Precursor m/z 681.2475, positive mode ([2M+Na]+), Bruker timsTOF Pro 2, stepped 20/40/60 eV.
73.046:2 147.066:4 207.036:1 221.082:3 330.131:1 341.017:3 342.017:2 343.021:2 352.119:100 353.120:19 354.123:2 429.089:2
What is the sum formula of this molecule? C16H16FN5O2. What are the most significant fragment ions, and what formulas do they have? 352.119 C16H16FN5NaO2+. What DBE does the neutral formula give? 11. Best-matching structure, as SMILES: C(CNC(=O)C1CC(=O)Nc2cc(F)ccc21)Nc1ncccn1. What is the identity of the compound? 7-fluoro-2-oxo-N-{2-[(pyrimidin-2-yl)amino]ethyl}-1,2,3,4-tetrahydroquinoline-4-carboxamide.
